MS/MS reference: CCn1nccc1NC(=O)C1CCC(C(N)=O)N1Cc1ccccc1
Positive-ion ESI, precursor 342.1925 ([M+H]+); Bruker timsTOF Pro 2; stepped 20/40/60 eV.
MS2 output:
large | 91.055 [C7H7+],203.119 [C12H15N2O+],297.171 [C17H21N4O+],342.194 [C18H24N5O2+]
medium | 202.135 [C12H16N3+]
small | 112.087 [C5H10N3+],158.097 [C11H12N+]
